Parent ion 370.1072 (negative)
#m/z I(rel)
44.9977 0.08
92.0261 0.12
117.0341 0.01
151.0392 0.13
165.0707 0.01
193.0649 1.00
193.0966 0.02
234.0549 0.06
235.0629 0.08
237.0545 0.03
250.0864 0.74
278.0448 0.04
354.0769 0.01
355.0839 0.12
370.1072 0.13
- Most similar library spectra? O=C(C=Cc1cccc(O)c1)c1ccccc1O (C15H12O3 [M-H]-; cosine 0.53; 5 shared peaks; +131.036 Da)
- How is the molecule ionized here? [M-H]-
- Best-fit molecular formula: C23H17NO4
- Label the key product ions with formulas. 355.0839 C22H13NO4-; 278.0448 C16H8NO4-; 250.0864 C16H12NO2-; 235.0629 C15H9NO2-; 234.0549 C15H8NO2-; 193.0649 C14H9O-; 92.0261 C6H4O-
- Structure, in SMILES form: c1ccccc1-c1c(NC(=O)c2cccc(OC)c2)oc2ccccc2c1=O
- Instrument: Orbitrap ID-X
- Which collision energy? NCE 45
